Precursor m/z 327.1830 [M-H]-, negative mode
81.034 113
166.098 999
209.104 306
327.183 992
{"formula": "C18H24N4O2", "smiles": "Cc1cccc(CCNC(=O)Nc2cnn(CC3CCCO3)c2)c1", "instrument": "Bruker timsTOF Pro 2", "collision_energy": "20 eV", "ccs": "190.3"}
